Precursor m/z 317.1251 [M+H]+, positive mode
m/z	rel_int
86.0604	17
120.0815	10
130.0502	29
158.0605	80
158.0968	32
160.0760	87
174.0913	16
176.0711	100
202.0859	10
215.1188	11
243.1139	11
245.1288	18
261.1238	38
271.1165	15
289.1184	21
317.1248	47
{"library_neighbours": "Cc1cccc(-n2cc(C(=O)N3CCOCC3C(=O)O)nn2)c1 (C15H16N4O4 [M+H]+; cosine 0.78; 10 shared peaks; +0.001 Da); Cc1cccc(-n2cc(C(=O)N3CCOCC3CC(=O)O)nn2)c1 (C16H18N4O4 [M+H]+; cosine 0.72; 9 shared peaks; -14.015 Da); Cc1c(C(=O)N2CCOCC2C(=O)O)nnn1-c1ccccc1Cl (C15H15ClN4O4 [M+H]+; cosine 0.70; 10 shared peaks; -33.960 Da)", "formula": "C15H16N4O4", "precursor_ion": "C15H17N4O4+", "rdbe": "10", "smiles": "Cc1cccc(-n2cc(C(=O)N3CCOC(C(=O)O)C3)nn2)c1", "instrument": "Bruker timsTOF Pro 2", "collision_energy": "20 eV", "ccs": "174.1"}
